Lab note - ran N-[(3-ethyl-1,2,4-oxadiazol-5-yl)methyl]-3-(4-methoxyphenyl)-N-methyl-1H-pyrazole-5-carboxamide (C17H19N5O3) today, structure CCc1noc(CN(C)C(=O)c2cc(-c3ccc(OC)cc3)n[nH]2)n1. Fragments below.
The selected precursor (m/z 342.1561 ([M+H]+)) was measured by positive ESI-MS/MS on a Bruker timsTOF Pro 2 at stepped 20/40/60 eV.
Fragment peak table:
91.054  52
116.050  20
146.060  493
173.071  46
201.067  1000
244.109  20
342.157  76
Ion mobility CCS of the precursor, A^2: 185.9
